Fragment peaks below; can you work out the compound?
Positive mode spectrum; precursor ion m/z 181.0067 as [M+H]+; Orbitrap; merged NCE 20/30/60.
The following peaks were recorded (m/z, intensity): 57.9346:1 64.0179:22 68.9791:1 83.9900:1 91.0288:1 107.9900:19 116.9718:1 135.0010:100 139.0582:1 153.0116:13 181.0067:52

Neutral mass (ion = [M+H]+): 181.0067 - 1.0073 = 179.9994 Da.
Filtering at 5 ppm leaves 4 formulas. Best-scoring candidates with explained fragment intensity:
C7H4N2O2S +0.4 ppm, 98%
C7HF5 -2.3 ppm, 0%
C6H6ClFO3 +2.6 ppm, 70%
C5H6FO4P +3.6 ppm, 70%
Given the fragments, C7H4N2O2S is the most plausible formula (+0.4 ppm; RDBE 7).
Major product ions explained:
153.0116 C6H5N2OS+, loss of carbon monoxide (CO)
135.0010 C6H3N2S+, loss of formic acid (or H2O + CO) (CH2O2)
Taken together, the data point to s1ccc2c(C(=O)O)ncnc12 (C7H4N2O2S).
